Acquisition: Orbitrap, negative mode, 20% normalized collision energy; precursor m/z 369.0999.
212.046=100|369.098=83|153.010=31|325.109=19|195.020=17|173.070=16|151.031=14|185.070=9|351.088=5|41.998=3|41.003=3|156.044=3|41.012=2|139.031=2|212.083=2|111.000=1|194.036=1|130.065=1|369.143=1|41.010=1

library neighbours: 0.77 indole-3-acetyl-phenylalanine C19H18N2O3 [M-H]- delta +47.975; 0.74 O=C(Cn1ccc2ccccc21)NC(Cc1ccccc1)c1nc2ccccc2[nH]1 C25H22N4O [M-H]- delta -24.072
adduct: [M-H]-
neutral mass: 370.1084
candidate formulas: C21H14N4O3 (+1.6 ppm), C17H23Cl2F3O (-1.7 ppm), C18H21ClF2N2S (-2.8 ppm), C20H19ClN2O3 (-3.4 ppm), C11H12F6N8 (-4.7 ppm); 63 CHNOPSFCl formulas within 5 ppm
formula: C20H19ClN2O3
fragments: 351.088 C20H16ClN2O2-, 325.109 C19H18ClN2O-, 212.046 C10H11ClNO2-, 173.070 C10H9N2O-, 41.998 CNO-, 41.003 C2HO-
smiles: O=C(O)CC(CNC(=O)Cc1c[nH]c2ccccc12)c1ccc(Cl)cc1
